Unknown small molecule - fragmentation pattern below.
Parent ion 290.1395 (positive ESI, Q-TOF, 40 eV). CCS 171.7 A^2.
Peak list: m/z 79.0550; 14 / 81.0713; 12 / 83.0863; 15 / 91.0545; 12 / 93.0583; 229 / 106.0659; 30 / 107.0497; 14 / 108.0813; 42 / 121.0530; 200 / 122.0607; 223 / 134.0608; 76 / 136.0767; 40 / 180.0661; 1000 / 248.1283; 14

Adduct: [M+H]+
Formula: C16H19NO4
Smiles: Cc1cc(OCC(=O)O)ccc1NC(=O)CC1C=CCC1
Name: 2-{4-[2-(cyclopent-2-en-1-yl)acetamido]-3-methylphenoxy}acetic acid
